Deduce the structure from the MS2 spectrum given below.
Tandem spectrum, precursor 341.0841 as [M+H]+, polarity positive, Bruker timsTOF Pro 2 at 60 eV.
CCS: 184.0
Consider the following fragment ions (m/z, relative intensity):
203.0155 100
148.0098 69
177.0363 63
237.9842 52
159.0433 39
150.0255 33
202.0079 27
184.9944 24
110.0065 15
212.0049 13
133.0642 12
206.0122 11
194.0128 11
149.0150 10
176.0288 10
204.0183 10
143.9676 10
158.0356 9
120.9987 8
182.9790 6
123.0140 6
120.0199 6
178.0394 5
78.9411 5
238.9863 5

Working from [M+H]+: M = 341.0841 - 1.0073 = 340.0768 Da.
Elemental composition C14H17ClN4O2S (+2.2 ppm, RDBE 8), picked from 106 formulas within 10 ppm.
My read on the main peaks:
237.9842 C9H5ClN3OS+, loss of C5H13NO
212.0049 C8H7ClN3S+, loss of C6H11NO2
120.0199 C5H2N3O+, loss of C9H16ClNOS
Annotation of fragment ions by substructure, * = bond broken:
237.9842 *C(=O)Nc1cnc(-c2ccc(Cl)s2)nc1
212.0049 *Nc1cnc(-c2ccc(Cl)s2)nc1
120.0199 *C(=O)Nc1cnc(*)nc1
The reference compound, CC(C)(O)C(C)NC(=O)Nc1cnc(-c2ccc(Cl)s2)nc1, has the formula C14H17ClN4O2S.
